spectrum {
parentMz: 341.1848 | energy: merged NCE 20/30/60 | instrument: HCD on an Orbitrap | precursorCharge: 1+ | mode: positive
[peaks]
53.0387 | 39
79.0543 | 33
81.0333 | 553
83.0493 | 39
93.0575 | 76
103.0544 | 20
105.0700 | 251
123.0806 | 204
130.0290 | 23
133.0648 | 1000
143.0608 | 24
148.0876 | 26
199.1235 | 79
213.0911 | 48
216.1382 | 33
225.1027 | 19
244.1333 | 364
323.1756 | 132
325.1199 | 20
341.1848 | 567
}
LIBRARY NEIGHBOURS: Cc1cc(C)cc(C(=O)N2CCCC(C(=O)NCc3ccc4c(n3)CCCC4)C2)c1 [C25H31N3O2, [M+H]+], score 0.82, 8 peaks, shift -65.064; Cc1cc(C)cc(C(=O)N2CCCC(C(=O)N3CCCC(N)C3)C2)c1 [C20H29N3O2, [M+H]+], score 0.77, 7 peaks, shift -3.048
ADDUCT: [M+H]+
FORMULA: C20H24N2O3
NAME: 1-(3,5-DIMETHYLBENZOYL)-N-[(FURAN-2-YL)METHYL]PIPERIDINE-3-CARBOXAMIDE
SMILES: Cc1cc(C)cc(C(=O)N2CCCC(C(=O)NCc3ccco3)C2)c1
